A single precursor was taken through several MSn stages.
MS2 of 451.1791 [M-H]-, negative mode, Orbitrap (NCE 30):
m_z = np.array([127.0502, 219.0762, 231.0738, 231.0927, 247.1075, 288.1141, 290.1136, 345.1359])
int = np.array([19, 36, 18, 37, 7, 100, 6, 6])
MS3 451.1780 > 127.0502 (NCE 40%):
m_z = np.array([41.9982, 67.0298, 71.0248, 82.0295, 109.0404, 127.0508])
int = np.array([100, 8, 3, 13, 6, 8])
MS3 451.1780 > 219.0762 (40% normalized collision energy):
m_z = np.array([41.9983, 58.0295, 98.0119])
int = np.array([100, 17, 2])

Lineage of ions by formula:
C24H24FN4O4- -(C13H13FN2O)-> C11H11N2O3-
Which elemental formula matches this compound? C24H25FN4O4. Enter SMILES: COc1ccccc1CN1C(=O)NC(CCC(=O)NCCc2c[nH]c3ccc(F)cc23)C1=O.
